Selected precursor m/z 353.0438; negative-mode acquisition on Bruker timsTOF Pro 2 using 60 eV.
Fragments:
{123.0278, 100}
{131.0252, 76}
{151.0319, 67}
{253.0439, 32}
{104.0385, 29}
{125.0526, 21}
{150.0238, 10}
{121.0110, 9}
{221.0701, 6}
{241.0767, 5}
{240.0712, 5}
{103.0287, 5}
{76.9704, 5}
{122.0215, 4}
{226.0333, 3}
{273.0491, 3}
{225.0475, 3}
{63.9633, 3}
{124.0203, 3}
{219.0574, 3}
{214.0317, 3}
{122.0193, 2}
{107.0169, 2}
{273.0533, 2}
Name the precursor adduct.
[M-H]-
Peak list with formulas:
253.0439 C14H9N2OS-, 151.0319 C7H4FN2O-, 131.0252 C7H3N2O-, 123.0278 C7H7S-, 104.0385 C6H4N2-
Empirical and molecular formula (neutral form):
C15H15FN2O3S2
RDB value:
9
What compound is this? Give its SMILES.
c12sc(C(=O)Nc3ccc(F)c(NS(C)(=O)=O)c3)cc1CCC2
Q: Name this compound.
N-(4-fluoro-3-methanesulfonamidophenyl)-4H,5H,6H-cyclopenta[b]thiophene-2-carboxamide
